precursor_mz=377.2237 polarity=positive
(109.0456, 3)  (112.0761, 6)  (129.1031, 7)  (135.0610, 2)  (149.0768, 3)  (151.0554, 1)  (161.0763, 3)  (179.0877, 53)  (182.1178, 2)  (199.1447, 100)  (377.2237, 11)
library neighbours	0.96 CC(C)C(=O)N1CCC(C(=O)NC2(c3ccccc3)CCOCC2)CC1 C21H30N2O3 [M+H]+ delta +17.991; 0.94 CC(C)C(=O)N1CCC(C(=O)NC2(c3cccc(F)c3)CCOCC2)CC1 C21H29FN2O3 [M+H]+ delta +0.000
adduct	[M+H]+
candidate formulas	C21H29FN2O3 (+0.5 ppm), C16H32F4N2OS (-1.9 ppm), C19H28F4N2O (+7.0 ppm), C19H37O3PS (-9.8 ppm); 44 CHNOPSFCl formulas within 10 ppm
formula	C21H29FN2O3
fragments	199.1447 C10H19N2O2+, 179.0877 C11H12FO+, 149.0768 C10H10F+, 129.1031 C6H13N2O+, 112.0761 C6H10NO+
diagnostic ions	109.0456 = fluorobenzyl
smiles	CC(C)C(=O)N1CCC(C(=O)NC2(c3ccc(F)cc3)CCOCC2)CC1
instrument	Bruker timsTOF Pro 2
collision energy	20 eV
ccs	186.0
